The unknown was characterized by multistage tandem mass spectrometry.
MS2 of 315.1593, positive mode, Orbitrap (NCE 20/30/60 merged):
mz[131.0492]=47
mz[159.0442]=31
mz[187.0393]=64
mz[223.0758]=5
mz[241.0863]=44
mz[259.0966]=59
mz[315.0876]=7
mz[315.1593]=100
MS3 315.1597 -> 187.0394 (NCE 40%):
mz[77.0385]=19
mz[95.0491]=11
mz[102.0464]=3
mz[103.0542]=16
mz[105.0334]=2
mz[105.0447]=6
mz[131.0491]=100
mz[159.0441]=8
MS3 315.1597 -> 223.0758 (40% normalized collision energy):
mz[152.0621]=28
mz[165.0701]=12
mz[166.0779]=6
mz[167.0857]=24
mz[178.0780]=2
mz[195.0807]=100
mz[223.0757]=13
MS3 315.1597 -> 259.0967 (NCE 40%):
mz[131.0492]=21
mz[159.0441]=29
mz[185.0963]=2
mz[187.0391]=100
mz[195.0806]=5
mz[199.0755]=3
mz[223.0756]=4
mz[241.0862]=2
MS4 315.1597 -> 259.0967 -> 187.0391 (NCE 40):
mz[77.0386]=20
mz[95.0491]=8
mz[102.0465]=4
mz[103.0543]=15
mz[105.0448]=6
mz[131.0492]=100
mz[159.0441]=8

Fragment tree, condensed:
C19H23O4+ -(C8H16O)-> C11H7O3+
C19H23O4+ -(C4H12O2)-> C15H11O2+
C19H23O4+ -(C4H8)-> C15H15O4+ -(C4H8O)-> C11H7O3+
Q: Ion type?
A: [M+H]+
Q: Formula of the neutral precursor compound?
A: C19H22O4
Q: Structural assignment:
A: CC(C)=CCc1c2c(cc3ccc(=O)oc13)CC(C(C)(C)O)O2
